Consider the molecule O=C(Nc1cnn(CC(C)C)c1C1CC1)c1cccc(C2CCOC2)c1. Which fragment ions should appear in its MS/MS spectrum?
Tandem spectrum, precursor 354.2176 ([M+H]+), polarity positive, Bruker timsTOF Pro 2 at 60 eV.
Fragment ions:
175.0760 → 688 (C11H11O2+)
157.0650 → 108 (C11H9O+)
147.0807 → 193 (C10H11O+)
145.0651 → 212 (C10H9O+)
132.0574 → 126 (C7H6N3+)
131.0860 → 122 (C10H11+)
129.0698 → 323 (C10H9+)
128.0622 → 346 (C10H8+)
127.0545 → 144 (C10H7+)
122.0350 → 163
119.0496 → 808 (C8H7O+)
117.0698 → 170 (C9H9+)
115.0544 → 263 (C9H7+)
107.0492 → 123 (C7H7O+)
103.0544 → 95 (C8H7+)
91.0546 → 999 (C7H7+)
CCS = 193.2
